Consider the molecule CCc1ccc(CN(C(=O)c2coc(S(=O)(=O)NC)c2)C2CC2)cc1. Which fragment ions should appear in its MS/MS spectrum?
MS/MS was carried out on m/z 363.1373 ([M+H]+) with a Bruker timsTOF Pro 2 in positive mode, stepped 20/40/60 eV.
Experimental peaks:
(91.0554 20)
(103.0553 4)
(104.0631 6)
(117.0710 7)
(119.0868 100)
(188.0018 3)
CCS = 190.6
